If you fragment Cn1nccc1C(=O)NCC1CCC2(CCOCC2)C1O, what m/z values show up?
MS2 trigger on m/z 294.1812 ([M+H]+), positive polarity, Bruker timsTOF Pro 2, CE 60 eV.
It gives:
77.040[13] (C6H5+); 79.055[12] (C6H7+); 83.061[18] (C4H7N2+); 91.055[20] (C7H7+); 93.071[5] (C7H9+); 95.061[3]; 103.055[2] (C8H7+); 105.071[12] (C8H9+); 109.040[100] (C5H5N2O+); 117.071[2] (C9H9+); 138.067[4] (C6H8N3O+)
Ion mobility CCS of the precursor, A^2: 177.3
